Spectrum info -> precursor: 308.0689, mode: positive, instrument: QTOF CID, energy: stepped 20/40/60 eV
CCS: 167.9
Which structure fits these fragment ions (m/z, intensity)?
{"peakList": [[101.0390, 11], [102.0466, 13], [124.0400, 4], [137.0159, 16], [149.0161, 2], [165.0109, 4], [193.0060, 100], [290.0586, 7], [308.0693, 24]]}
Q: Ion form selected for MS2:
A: [M+H]+
Q: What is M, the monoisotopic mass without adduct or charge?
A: 307.0611
Q: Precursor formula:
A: C15H15ClNO4+
Q: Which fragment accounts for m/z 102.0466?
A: C8H6+
Q: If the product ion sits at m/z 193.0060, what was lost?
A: C5H9NO2
Q: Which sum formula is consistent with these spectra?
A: C15H14ClNO4
Q: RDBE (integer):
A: 9
Q: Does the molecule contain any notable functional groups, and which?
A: carboxylic acid, amide, benzene ring, pyrrolidine, furan, aryl chloride
Q: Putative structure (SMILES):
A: Cc1c(C(=O)N2CCC(C(=O)O)C2)oc2c(Cl)cccc12
Q: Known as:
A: 1-(7-chloro-3-methyl-1-benzofuran-2-carbonyl)pyrrolidine-3-carboxylic acid
